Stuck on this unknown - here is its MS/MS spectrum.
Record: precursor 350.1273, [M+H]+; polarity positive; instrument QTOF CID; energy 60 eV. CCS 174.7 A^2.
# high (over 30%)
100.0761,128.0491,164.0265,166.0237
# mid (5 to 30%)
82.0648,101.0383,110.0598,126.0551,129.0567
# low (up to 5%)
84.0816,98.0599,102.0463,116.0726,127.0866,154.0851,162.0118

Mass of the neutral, [M+H]+ basis: 350.1273 - 1.0073 = 349.1200 Da
Mass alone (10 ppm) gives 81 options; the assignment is C17H20ClN3O3, error +2.0 ppm, RDBE 9.
Interpretation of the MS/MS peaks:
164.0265 C9H7ClN+, loss of C8H14N2O3
128.0491 C9H6N+, loss of C8H15ClN2O3
126.0551 C6H8NO2+, loss of C11H13ClN2O
101.0383 C8H5+, loss of C9H16ClN3O3
100.0761 C5H10NO+, loss of C12H11ClN2O2
Likely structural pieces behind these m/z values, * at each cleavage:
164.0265 *Cn1ccc2cc(Cl)ccc21
128.0491 *Cn1ccc2cc(*)ccc21
100.0761 *N1CCCC(*)(O)C1
Formula C17H20ClN3O3 - structure NC(=O)C1(O)CCCN(C(=O)CCn2ccc3cc(Cl)ccc32)C1.
